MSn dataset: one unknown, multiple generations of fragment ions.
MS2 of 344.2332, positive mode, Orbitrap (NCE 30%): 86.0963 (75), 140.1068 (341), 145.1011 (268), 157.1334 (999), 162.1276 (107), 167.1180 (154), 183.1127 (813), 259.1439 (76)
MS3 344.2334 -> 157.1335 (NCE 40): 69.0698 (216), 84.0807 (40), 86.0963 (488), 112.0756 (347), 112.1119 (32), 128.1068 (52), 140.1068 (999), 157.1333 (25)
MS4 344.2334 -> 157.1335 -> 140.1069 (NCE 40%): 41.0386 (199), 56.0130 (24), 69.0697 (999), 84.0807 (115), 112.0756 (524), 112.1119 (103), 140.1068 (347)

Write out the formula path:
C20H30N3O2+ -(C12H13NO)-> C8H17N2O+ -(H3N)-> C8H14NO+
What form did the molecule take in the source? [M+H]+. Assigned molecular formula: C20H29N3O2. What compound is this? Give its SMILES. O=C(NCCC(=O)N1CCCCC1)NCC1CCCc2ccccc21.
